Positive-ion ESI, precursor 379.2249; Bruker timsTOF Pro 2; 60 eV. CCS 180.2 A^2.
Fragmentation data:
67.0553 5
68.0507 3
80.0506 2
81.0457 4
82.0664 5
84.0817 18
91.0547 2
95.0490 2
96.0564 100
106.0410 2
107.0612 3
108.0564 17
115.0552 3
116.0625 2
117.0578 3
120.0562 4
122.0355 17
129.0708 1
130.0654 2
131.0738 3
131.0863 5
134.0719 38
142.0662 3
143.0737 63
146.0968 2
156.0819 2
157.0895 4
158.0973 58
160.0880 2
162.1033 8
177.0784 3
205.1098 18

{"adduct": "[M+H]+", "formula": "C21H26N6O", "groups": "aniline nitrogen; urea; benzene ring; indole; piperidine", "smiles": "Cc1cccc2[nH]cc(CCNC(=O)N3CCC(Nc4cccnn4)CC3)c12"}
